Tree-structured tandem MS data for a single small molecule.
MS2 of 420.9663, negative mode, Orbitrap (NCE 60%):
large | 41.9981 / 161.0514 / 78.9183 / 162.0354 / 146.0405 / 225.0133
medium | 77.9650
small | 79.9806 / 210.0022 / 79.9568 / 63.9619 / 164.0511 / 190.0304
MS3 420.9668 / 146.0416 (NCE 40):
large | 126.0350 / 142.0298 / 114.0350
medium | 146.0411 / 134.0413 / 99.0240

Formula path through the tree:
C17H11BrFN2O3S-, minus C8H6BrNO3S gives C9H5FN-
- Which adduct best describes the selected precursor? [M-H]-
- Best-fit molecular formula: C17H12BrFN2O3S
- SMILES: O=C(Cc1ccc(Br)cc1)NS(=O)(=O)c1ccc(F)c2ncccc12
